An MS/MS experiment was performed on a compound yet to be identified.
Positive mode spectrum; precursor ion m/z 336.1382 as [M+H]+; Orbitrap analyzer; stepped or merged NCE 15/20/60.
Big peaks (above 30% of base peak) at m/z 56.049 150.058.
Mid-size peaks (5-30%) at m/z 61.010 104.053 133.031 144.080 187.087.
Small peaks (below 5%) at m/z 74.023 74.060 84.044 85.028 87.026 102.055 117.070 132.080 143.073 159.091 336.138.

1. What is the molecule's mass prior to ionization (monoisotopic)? 335.1304
2. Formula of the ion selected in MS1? C16H22N3O3S+
3. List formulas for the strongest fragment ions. 187.087 C11H11N2O+; 150.058 C5H12NO2S+; 144.080 C10H10N+; 61.010 C2H5S+; 56.049 C3H6N+
4. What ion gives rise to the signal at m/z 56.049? C3H6N+
5. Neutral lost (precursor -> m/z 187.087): C5H11NO2S
6. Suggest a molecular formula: C16H21N3O3S
7. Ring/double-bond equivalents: 8
8. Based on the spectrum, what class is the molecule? Organic acids and derivatives > Carboxylic acids and derivatives
9. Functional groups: carboxylic acid; urea; thioether; benzene ring; indole
10. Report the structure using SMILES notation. CSCCC(NC(=O)NCCc1c[nH]c2ccccc12)C(=O)O
